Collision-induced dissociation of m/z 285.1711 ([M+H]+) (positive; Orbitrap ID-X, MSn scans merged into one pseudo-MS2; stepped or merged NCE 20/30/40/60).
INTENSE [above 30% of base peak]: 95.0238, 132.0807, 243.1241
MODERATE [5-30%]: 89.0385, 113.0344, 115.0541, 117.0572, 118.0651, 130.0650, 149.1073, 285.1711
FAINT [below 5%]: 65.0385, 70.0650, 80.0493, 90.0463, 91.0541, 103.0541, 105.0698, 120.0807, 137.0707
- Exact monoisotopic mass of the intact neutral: 284.1637
- Which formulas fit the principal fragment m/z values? 243.1241 C13H15N4O+; 132.0807 C9H10N+; 130.0650 C9H8N+; 117.0572 C8H7N+; 95.0238 C4H3N2O+
- Mass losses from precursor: C3H6 (propene) to 243.1241
- What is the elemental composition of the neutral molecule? C16H20N4O
- Structure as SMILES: CC(C)n1nccc1C(=O)N1CCCC1c1cccnc1
